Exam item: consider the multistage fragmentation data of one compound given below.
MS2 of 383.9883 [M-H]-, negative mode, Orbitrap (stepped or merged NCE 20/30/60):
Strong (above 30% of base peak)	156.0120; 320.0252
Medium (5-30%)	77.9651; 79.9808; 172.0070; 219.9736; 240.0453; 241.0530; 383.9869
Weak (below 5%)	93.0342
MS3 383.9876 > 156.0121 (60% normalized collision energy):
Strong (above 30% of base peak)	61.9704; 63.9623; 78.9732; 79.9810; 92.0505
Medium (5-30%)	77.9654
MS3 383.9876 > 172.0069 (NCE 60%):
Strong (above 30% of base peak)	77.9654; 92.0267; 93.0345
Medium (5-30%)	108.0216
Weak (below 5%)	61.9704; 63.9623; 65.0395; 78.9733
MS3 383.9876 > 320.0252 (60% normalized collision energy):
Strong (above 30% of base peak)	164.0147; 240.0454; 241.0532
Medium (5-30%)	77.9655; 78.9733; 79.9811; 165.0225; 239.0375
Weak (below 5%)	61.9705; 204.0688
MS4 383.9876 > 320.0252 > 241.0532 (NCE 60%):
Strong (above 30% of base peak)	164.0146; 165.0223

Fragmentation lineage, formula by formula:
C14H11ClN3O4S2- -(C8H5ClN2O2S)-> C6H6NO2S-
Question: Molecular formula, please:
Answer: C14H12ClN3O4S2
Question: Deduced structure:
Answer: NS(=O)(=O)c1ccc(S(=O)(=O)Nc2cccc3c(Cl)c[nH]c23)cc1
Question: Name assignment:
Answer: Indisulam
